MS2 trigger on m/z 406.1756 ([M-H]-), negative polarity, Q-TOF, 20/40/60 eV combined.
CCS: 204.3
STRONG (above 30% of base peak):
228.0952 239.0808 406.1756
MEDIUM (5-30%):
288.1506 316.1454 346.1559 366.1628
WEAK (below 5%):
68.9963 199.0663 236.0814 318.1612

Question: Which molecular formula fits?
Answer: C21H24F3N3O2
Question: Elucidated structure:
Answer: c1cc(-n2nc(C)cc2C)cc(C(F)(F)F)c1CNC(=O)C1CC12CCOCC2
